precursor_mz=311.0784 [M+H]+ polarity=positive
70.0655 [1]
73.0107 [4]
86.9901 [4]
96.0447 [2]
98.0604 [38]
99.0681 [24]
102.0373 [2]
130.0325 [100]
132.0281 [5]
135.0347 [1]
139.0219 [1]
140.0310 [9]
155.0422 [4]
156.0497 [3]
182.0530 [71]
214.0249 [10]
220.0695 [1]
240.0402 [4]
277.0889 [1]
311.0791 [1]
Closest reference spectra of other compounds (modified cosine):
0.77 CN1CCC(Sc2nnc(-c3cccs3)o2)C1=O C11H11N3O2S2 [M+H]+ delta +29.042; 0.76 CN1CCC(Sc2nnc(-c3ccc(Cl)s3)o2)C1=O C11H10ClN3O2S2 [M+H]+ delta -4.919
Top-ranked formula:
C13H12F2N4OS
Substructure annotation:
lactam, thioether, benzene ring, aryl fluoride
Annotated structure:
CN1CCC(Sc2n[nH]c(-c3cc(F)cc(F)c3)n2)C1=O
Instrument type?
Bruker timsTOF Pro 2
Collision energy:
40 eV
CCS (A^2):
167.0
